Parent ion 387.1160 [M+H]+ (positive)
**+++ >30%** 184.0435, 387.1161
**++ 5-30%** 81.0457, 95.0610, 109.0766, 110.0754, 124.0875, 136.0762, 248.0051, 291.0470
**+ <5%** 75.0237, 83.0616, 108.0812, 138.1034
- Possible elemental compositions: C15H22N4O4S2 (+1.2 ppm), C15H23ClN6S2 (-7.0 ppm), C10H20ClFN8O3S (+9.2 ppm); 165 CHNOPSFCl formulas within 10 ppm
- Neutral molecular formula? C15H22N4O4S2
- Functional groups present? sulfonamide; benzene ring; pyrazole
- Tentative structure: CCn1nccc1CN(C)S(=O)(=O)c1cccc(S(=O)(=O)N(C)C)c1
- What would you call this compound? N1-[(1-ethyl-1H-pyrazol-5-yl)methyl]-N1,N3,N3-trimethylbenzene-1,3-disulfonamide
- MS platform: Bruker timsTOF Pro 2
- Energy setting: stepped 20/40/60 eV
- Collision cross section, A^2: 176.3
